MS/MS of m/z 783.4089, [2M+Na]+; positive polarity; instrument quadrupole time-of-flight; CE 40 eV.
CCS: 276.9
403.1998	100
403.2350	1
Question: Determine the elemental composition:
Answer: C23H28N2O3
